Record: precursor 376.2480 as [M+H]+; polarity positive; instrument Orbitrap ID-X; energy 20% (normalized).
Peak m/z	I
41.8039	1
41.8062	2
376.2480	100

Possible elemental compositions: C22H33NO4 (-0.6 ppm), C15H33N7O2S (-2.5 ppm), C23H29N5 (-4.2 ppm); 13 CHNOPSFCl formulas within 5 ppm. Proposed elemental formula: C22H33NO4.
